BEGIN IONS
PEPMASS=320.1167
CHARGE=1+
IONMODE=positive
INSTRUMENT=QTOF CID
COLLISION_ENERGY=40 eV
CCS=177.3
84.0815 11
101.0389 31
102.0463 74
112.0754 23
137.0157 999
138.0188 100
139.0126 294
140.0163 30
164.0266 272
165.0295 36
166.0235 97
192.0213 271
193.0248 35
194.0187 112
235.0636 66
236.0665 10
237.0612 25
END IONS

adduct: [M+H]+
fragments: 235.0636 C12H12ClN2O+, 192.0213 C10H7ClNO+, 164.0266 C9H7ClN+
formula: C16H18ClN3O2
smiles: n1c(CN2CCNC(=O)C2(C)C)coc1-c1cccc(Cl)c1
